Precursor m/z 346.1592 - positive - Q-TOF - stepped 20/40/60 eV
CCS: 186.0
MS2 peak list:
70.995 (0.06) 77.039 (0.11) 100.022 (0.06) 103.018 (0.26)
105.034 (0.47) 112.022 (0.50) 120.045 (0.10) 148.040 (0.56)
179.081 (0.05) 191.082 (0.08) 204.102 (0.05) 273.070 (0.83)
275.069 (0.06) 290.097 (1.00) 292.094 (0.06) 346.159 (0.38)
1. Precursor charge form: [M+H]+
2. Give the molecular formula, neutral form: C18H23N3O2S
3. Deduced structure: Cc1ncc(CN(C)C(=O)c2ccc(C(=O)NC(C)(C)C)cc2)s1
4. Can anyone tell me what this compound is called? N4-tert-butyl-N1-methyl-N1-[(2-methyl-1,3-thiazol-5-yl)methyl]benzene-1,4-dicarboxamide
